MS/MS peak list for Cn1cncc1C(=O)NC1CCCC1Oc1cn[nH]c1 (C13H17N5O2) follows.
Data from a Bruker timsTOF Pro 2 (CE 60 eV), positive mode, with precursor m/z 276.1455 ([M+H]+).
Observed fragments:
Strong | 81.0448 [C4H5N2+] 109.0765 [C6H9N2+] 82.0527 [C4H6N2+]
Medium | 83.0600 [C4H7N2+] 109.0407 [C5H5N2O+] 94.0403 [C4H4N3+] 107.0609 [C6H7N2+] 124.0505 [C5H6N3O+] 121.0758 [C7H9N2+] 95.0607 [C5H7N2+] 126.0664 [C5H8N3O+]
Weak | 96.0682 [C5H8N2+]
Ion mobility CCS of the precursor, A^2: 167.2
